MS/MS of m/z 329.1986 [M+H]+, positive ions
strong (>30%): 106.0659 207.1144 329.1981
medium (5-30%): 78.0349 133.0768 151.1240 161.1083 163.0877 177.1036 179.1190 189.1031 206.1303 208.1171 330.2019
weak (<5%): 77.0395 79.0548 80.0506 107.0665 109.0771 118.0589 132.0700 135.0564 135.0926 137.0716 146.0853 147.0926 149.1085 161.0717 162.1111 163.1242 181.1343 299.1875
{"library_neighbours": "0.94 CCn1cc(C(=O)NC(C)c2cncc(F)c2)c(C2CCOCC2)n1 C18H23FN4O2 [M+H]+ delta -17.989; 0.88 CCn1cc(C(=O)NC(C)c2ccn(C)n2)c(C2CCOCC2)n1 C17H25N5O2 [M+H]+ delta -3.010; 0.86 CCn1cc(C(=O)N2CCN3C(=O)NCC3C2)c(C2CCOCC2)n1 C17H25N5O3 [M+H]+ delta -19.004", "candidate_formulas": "C18H24N4O2 (+4.3 ppm), C13H30FN2O4P (-4.3 ppm), C15H28ClF3N2 (+6.1 ppm), C10H28N6O4S (+6.2 ppm), C11H21FN10O (+9.0 ppm); 27 CHNOPSFCl formulas within 10 ppm", "formula": "C18H24N4O2", "precursor_ion": "C18H25N4O2+", "fragments": "207.1144 C11H15N2O2+, 206.1303 C11H16N3O+, 189.1031 C11H13N2O+, 179.1190 C10H15N2O+, 163.0877 C9H11N2O+, 161.1083 C10H13N2+, 133.0768 C8H9N2+, 106.0659 C7H8N+", "groups": "amide, pyridine, pyrazole", "smiles": "c1ncccc1C(C)NC(=O)c1cn(CC)nc1C1CCOCC1", "instrument": "Bruker timsTOF Pro 2", "collision_energy": "stepped 20/40/60 eV", "ccs": "178.9"}
